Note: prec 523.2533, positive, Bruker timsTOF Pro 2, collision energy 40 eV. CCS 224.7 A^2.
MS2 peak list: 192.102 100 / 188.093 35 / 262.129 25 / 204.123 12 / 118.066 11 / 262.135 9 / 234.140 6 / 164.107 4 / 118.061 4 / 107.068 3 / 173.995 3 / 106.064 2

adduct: [2M+H]+
neutral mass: 261.1226
formula: C12H15N5O2
fragments: 262.129 C12H16N5O2+; 192.102 C11H14NO2+; 188.093 C9H10N5+; 164.107 C10H14NO+; 118.066 C8H8N+
smiles: CCOCC(=O)Nc1ccc(Cc2nnn[nH]2)cc1
name: 2-ethoxy-N-{4-[(1H-1,2,3,4-tetrazol-5-yl)methyl]phenyl}acetamide
